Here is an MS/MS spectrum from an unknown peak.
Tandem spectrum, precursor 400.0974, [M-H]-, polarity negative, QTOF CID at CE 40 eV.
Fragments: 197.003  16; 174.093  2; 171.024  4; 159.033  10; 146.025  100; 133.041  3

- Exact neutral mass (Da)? 401.1045
- Formula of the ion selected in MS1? C19H18N3O5S-
- Can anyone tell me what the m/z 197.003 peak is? C7H5N2O3S-
- Neutral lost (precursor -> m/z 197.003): C12H13NO2
- State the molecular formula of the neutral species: C19H19N3O5S
- Number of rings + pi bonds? 12
- Substructures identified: amide; imide; sulfonamide; benzene ring
- What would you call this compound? 2-(1,3-dioxo-2,3-dihydro-1H-isoindol-2-yl)-3-methyl-N-(4-sulfamoylphenyl)butanamide
- 2D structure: CC(C)C(C(=O)Nc1ccc(S(N)(=O)=O)cc1)N1C(=O)c2ccccc2C1=O
